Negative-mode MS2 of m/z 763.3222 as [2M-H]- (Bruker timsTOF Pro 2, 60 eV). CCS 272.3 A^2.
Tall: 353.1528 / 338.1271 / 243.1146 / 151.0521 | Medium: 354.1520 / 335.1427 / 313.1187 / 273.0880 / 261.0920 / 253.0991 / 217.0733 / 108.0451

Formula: C20H22N4O4
Rdbe: 12
Smiles: C#CCCC1(CCNC(=O)c2ccc(N3C(=O)CC(C)(C)C3=O)cc2O)N=N1
